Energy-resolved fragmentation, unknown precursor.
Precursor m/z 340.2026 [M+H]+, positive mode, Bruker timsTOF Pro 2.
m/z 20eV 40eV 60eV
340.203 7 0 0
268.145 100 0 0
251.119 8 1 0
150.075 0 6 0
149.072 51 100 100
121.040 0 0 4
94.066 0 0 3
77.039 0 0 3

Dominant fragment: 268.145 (C16H18N3O+) at low energy, 149.072 (C8H9N2O+) at high energy.
Fragments	268.145 C16H18N3O+; 149.072 C8H9N2O+
Formula	C20H25N3O2
Smiles	CC1(C)COC(c2ccccc2)CN1C(=O)c1[nH]nc2c1CCCC2
Name	3-(5,5-dimethyl-2-phenylmorpholine-4-carbonyl)-4,5,6,7-tetrahydro-2H-indazole
